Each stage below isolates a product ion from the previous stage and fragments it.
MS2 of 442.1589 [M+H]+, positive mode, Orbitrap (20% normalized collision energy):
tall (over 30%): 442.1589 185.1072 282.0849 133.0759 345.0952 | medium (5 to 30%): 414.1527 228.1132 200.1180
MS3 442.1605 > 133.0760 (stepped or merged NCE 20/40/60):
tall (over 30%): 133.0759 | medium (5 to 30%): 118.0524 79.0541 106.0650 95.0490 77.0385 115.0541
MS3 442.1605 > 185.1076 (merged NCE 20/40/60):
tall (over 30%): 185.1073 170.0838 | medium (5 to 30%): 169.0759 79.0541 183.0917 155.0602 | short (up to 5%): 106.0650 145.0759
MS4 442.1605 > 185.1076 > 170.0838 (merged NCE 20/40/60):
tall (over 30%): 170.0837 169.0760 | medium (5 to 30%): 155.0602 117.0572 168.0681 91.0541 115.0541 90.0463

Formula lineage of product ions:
C21H19F3N7O+ -(C13H10F3N5O)-> C8H9N2+
C21H19F3N7O+ -(C9H6F3N5O)-> C12H13N2+ -(CH3)-> C11H10N2+
Formula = C21H18F3N7O
Smiles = Cc1ccc2nc(C3CCCN3C(=O)c3cn(-c4ccc(C(F)(F)F)cn4)nn3)[nH]c2c1
